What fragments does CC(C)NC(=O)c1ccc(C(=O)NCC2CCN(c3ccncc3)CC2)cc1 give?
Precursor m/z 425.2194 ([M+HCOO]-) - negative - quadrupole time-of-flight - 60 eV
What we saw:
205.094/6|173.109/2|162.092/100|132.047/3|94.043/3|93.045/25|82.030/4|80.053/4
